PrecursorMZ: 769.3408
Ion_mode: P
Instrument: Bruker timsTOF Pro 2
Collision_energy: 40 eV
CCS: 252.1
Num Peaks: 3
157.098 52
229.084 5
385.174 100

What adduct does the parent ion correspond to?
[2M+H]+
Write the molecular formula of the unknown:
C19H23F3N2O3
Which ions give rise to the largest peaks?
229.084 C12H12F3O+, 157.098 C7H13N2O2+
Structure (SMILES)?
O=C1CCCC(CC(=O)NC2(c3cccc(C(F)(F)F)c3)CCOCC2)N1
